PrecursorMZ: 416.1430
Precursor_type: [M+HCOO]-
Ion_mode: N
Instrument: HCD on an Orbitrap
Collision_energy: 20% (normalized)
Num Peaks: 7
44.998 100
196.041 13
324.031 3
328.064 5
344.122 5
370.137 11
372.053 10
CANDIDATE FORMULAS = C21H23FNO2P (-0.7 ppm), C20H19F2N3O2 (+0.7 ppm), C16H26N3O3PS (+4.2 ppm), C16H28Cl2FNO3 (+4.8 ppm); 44 CHNOPSFCl formulas within 5 ppm
FORMULA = C20H19F2N3O2
FRAGMENTS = 370.137 C20H18F2N3O2-; 344.122 C18H16F2N3O2-; 196.041 C12H6NO2-
GROUPS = lactam; urea; benzene ring; aryl fluoride
SMILES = c1(F)ccccc1N1CCC(NC(=O)N2CCc3cc(F)ccc3C2)C1=O
